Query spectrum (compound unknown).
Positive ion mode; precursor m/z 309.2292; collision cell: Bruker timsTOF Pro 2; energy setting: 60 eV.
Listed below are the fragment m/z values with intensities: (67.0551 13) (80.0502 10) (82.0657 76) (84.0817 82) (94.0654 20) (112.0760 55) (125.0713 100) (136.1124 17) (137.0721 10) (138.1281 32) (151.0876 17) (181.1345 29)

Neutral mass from [M+H]+: 309.2292 - 1.0073 = 308.2219 Da.
Q: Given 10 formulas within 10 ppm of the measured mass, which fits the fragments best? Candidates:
C9H28N10S 0.0 ppm, 44%
C16H28N4O2 +2.3 ppm, 100%
C9H25FN10O +7.3 ppm, 62%
C11H26F2N8 -9.5 ppm, 44%
Chosen: C16H28N4O2. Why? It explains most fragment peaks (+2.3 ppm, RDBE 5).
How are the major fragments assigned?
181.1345 C10H17N2O+, loss of C6H12N2O
138.1281 C9H16N+, loss of C7H13N3O2
125.0713 C6H9N2O+, loss of C10H20N2O
112.0760 C6H10NO+, loss of C10H19N3O
94.0654 C6H8N+, loss of C10H21N3O2
84.0817 C5H10N+, loss of C11H19N3O2; tetrahydropyridinium (piperidine type)
82.0657 C5H8N+, loss of C11H21N3O2
Give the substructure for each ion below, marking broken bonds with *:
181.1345 *C(=O)NC1CCN(CC(=C)C)CC1
138.1281 *C1CCN(CC(=C)C)CC1
125.0713 *N1CCC(C(N)=O)CC1
With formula C16H28N4O2, the structure that explains the spectrum is C=C(C)CN1CCC(NC(=O)N2CCC(C(N)=O)CC2)CC1.
